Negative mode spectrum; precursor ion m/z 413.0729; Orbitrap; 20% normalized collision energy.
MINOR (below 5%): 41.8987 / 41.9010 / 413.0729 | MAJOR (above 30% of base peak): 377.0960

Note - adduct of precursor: [M+Cl]-
Predicted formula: C18H19FN2O4S
Interpreted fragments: 377.0960 C18H18FN2O4S-
So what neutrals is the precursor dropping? ClH (hydrogen chloride) to 377.0960
SMILES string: Cc1cc(NC(=O)c2cccc(S(=O)(=O)NC3CCOC3)c2)ccc1F
